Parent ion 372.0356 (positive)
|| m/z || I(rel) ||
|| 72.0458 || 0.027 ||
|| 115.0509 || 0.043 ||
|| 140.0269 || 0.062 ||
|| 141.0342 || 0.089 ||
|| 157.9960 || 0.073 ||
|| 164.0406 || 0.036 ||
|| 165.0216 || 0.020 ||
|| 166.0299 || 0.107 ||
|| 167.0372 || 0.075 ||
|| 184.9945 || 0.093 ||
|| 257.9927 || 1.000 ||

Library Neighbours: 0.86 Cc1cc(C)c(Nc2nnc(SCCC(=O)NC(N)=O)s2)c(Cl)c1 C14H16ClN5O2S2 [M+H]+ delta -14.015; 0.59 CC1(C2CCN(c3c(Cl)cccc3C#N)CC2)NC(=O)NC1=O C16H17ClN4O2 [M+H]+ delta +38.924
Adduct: [M+H]+
Neutral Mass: 371.0277
Candidate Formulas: C16H7F2N5O2S (-1.4 ppm), C13H14ClN5O2S2 (+1.6 ppm), C10H11F6NO5S (+5.7 ppm), C10H10ClN9O3S (-8.8 ppm); 159 CHNOPSFCl formulas within 10 ppm
Formula: C13H14ClN5O2S2
Fragments: 257.9927 C9H9ClN3S2+; 184.9945 C5H5N4S2+; 140.0269 C7H7ClN+
Smiles: Cc1ccc(Nc2nnc(SCCC(=O)NC(N)=O)s2)cc1Cl
Name: [3-({5-[(3-chloro-4-methylphenyl)amino]-1,3,4-thiadiazol-2-yl}sulfanyl)propanoyl]urea
Instrument: Bruker timsTOF Pro 2
Collision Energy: 40 eV
Ccs: 184.2
